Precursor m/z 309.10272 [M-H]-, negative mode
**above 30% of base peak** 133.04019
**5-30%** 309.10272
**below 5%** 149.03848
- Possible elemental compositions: C13H18N4O3S (+0.1 ppm), C13H24ClO4P (-0.2 ppm), C14H24Cl2O3 (-0.8 ppm), C10H19FN4O4S (-3.6 ppm), C8H18F4N4O2S (+4.3 ppm); 20 CHNOPSFCl formulas within 5 ppm
- Empirical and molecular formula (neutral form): C13H18N4O3S
- Structure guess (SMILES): O=S(=O)(NCCn1cc(-c2ccoc2)cn1)N1CCCC1
- Instrument: Orbitrap ID-X
- Which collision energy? NCE 30%
